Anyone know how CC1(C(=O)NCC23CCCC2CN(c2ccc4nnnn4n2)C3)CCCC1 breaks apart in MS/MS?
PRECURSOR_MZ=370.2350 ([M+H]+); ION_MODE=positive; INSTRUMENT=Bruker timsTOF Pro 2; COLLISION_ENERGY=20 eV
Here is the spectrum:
>30%: 370.236 [C19H28N7O+],314.223
5-30%: 187.124 [C12H15N2+],83.087 [C6H11+],249.197 [C15H25N2O+]
<5%: 287.213,220.170 [C14H22NO+],175.124 [C11H15N2+]
Ion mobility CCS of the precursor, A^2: 192.3
